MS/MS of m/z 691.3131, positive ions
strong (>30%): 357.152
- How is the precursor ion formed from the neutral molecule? [2M+Na]+
- What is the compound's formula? C14H21F3N4O2
- Proposed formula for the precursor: C28H42F6N8NaO4+
- Instrument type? Bruker timsTOF Pro 2
- Energy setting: stepped 20/40/60 eV
- CCS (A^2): 264.1
